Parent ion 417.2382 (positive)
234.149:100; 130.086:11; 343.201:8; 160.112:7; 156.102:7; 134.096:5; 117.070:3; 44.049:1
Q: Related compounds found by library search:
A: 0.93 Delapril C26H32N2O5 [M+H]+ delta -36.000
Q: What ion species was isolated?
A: [M+H]+
Q: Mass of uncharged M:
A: 416.2311
Q: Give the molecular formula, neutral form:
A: C23H32N2O5
Q: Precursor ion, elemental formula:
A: C23H33N2O5+
Q: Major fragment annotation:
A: 343.201 C20H27N2O3+, 234.149 C14H20NO2+, 160.112 C11H14N+, 156.102 C8H14NO2+, 130.086 C6H12NO2+
Q: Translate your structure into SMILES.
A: C(C)(NC(CCc1ccccc1)C(=O)OCC)C(=O)N1C(C(=O)O)CC2CCCC21
Q: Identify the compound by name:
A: Ramipril (Altace)
Q: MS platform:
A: Orbitrap ID-X
Q: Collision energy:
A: NCE 30
